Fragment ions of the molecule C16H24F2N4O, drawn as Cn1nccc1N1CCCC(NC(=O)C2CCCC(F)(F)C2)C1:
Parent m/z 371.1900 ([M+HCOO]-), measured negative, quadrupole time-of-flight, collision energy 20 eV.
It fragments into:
m/z=285.173 I=0.02 / m/z=305.179 I=0.57 / m/z=325.184 I=1.00
CCS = 189.4
